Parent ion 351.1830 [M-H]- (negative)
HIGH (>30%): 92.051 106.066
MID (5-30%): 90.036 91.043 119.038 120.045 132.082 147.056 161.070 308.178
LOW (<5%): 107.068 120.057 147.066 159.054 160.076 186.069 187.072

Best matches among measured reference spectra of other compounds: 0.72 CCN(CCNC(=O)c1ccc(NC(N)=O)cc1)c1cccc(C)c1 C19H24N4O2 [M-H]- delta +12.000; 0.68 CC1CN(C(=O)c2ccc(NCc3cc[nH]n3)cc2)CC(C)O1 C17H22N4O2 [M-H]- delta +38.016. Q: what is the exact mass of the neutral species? 352.1899. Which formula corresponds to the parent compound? C20H24N4O2. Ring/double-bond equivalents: 11. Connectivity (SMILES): N1(c2cccc(C)c2)CCN(C(=O)c2ccc(NC(N)=O)cc2)CC1C. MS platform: Bruker timsTOF Pro 2. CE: 60 eV. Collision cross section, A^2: 199.9.
